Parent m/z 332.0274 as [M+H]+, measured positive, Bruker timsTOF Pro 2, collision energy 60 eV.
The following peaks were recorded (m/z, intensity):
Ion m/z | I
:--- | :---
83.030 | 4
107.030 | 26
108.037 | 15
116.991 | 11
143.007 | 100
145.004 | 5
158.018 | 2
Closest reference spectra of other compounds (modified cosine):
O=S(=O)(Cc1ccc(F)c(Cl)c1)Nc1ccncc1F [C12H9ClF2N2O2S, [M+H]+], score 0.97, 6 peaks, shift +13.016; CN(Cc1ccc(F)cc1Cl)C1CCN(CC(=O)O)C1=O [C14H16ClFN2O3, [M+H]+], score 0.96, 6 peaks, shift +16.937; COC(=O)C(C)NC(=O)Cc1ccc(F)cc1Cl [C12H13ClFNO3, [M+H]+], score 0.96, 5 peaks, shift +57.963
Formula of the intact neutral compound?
C12H11ClFN3O3S
Write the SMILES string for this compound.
O=S(=O)(Cc1ccc(F)c(Cl)c1)Nc1noc(C2CC2)n1
Structure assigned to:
1-(3-chloro-4-fluorophenyl)-N-(5-cyclopropyl-1,2,4-oxadiazol-3-yl)methanesulfonamide
